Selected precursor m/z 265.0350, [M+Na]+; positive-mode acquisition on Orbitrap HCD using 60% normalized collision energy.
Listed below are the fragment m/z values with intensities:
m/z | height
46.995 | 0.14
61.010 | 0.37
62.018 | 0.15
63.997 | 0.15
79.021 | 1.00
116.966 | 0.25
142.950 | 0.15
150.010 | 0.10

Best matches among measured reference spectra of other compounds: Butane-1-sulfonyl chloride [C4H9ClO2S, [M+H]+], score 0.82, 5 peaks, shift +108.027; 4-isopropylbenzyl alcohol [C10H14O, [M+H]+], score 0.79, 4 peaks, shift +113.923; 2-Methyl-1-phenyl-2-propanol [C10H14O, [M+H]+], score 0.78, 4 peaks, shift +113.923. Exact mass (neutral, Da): 242.0458. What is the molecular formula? C10H11ClN2O3.
